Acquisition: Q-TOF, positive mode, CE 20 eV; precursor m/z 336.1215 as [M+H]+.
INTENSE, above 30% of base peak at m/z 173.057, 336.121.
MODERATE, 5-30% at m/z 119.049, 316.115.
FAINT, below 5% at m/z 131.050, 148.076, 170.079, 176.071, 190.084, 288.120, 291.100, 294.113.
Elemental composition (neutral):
C18H16F3NO2
Proposed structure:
Cc1cc(C(F)(F)F)ccc1CNC(=O)C1COc2ccccc21
